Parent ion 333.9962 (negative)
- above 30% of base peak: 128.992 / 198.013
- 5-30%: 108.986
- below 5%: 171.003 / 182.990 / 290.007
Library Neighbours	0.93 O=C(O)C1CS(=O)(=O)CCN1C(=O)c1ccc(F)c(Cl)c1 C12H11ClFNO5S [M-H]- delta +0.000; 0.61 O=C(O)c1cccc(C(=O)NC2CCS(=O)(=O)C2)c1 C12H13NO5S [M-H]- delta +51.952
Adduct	[M-H]-
Formula	C12H11ClFNO5S
Fragments	198.013 C9H6ClFNO-, 128.992 C6H3ClF-
Smiles	O=C(O)C1CS(=O)(=O)CCN1C(=O)c1ccc(Cl)c(F)c1
Instrument	Bruker timsTOF Pro 2
Collision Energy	20/40/60 eV combined
Ccs	167.7
